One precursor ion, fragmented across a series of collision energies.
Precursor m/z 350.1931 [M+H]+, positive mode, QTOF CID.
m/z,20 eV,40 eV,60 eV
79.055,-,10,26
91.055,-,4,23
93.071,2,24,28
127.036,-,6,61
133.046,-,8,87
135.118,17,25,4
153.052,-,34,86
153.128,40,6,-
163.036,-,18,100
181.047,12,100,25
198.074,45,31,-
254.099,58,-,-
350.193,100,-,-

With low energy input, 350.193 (C20H26F2NO2+) is the prominent product ion; with high energy input, 163.036 (C10H5F2+) is.
Q: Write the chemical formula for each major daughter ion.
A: 254.099 C13H14F2NO2+; 198.074 C10H10F2NO+; 181.047 C10H7F2O+; 163.036 C10H5F2+; 153.128 C10H17O+; 153.052 C9H7F2+; 127.036 C7H5F2+; 91.055 C7H7+
Q: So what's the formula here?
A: C20H25F2NO2
Q: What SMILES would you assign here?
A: O=C(NC1CCOC2(CCCCC2)C1)C1CC1c1ccc(F)cc1F
